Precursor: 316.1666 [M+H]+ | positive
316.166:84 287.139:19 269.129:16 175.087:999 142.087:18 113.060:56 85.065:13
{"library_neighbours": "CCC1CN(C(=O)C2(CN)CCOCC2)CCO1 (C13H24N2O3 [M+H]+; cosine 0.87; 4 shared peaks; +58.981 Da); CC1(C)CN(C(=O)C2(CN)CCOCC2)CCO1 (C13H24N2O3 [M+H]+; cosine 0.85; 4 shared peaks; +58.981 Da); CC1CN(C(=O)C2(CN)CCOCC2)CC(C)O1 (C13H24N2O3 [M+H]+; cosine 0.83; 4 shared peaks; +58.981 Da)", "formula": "C17H21N3O3", "fragments": "175.087 C10H11N2O+; 113.060 C6H9O2+", "smiles": "Cc1cnc(-c2cccc(NC(=O)C3(CN)CCCOC3)c2)o1", "instrument": "Bruker timsTOF Pro 2", "collision_energy": "20 eV"}
